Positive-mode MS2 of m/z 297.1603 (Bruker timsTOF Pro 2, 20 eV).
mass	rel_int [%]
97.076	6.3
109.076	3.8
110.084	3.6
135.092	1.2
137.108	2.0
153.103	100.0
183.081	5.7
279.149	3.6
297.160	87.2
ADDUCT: [M+H]+
FORMULA: C18H20N2O2
PRECURSOR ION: C18H21N2O2+
FRAGMENTS: 183.081 C13H11O+, 153.103 C8H13N2O+, 97.076 C5H9N2+
SMILES: Cc1cc(C)n(CC(O)COc2cccc3ccccc23)n1
NAME: 1-(3,5-dimethyl-1H-pyrazol-1-yl)-3-(naphthalen-1-yloxy)propan-2-ol
